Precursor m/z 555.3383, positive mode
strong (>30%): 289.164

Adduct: [2M+Na]+
Formula: C13H22N4O2
Fragments: 289.164 C13H22N4NaO2+
Instrument: Bruker timsTOF Pro 2
Collision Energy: 40 eV
Ccs: 232.4
